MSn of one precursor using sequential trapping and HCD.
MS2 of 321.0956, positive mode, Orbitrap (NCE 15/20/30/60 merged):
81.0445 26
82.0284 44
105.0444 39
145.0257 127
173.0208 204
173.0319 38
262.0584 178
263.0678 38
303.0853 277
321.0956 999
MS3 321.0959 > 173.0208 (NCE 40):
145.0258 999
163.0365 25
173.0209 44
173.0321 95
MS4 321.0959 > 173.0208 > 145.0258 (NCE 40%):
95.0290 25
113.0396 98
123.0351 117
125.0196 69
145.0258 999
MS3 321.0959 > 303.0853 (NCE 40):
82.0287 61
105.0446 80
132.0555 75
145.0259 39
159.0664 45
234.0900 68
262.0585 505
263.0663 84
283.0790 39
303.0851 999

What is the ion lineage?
C15H12F3N4O+ -(C7H8N4)-> C8H4F3O+ -(CO)-> C7H4F3+
C15H12F3N4O+ -(H2O)-> C15H10F3N4+
{"adduct": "[M+H]+", "formula": "C15H11F3N4O", "smiles": "C(=O)(Nc1cccn2nc(C)nc12)c1cccc(C(F)(F)F)c1", "name": "N-{2-METHYL-[1,2,4]TRIAZOLO[1,5-A]PYRIDIN-8-YL}-3-(TRIFLUOROMETHYL)BENZAMIDE"}
